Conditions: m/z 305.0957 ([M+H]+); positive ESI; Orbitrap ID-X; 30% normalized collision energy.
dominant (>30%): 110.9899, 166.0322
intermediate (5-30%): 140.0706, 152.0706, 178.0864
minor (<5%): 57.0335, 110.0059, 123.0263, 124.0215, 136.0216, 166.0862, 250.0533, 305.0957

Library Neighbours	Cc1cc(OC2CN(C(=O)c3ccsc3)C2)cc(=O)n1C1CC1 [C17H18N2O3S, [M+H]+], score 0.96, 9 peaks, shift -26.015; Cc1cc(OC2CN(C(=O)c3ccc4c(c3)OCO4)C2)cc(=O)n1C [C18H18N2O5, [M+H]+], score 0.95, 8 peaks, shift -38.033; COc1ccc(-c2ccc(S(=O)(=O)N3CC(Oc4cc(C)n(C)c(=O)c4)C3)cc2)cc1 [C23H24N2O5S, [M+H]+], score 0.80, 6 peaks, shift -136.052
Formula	C15H16N2O3S
Smiles	Cc1cc(OC2CN(C(=O)c3cccs3)C2)cc(=O)n1C
